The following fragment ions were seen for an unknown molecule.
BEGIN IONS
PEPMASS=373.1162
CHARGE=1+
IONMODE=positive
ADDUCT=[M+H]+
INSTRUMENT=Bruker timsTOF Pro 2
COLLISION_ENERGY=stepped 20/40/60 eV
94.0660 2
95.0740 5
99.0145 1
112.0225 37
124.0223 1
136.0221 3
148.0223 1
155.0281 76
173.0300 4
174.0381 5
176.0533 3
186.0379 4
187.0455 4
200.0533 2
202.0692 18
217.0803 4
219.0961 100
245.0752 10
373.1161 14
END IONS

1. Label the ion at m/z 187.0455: C11H9NS+
2. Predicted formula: C18H20N4OS2
3. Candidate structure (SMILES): O=C(NCCc1nccs1)N1CCC(c2nc3ccccc3s2)CC1
4. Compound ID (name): 4-(1,3-benzothiazol-2-yl)-N-[2-(1,3-thiazol-2-yl)ethyl]piperidine-1-carboxamide
